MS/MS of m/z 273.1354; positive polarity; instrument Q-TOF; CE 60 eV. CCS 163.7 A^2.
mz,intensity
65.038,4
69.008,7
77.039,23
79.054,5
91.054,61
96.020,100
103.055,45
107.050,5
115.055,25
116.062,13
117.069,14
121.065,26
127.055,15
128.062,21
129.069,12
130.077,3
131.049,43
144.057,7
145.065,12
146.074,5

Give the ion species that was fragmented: [M+H]+
Which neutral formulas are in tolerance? C14H16N4O2 (+2.9 ppm), C10H21FO7 (+3.6 ppm), C8H18F2N4O4 (-5.5 ppm); 19 CHNOPSFCl formulas within 10 ppm
Molecular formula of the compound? C14H16N4O2
What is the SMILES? COc1ccccc1C1CCN(C(=O)c2c[nH]nn2)C1
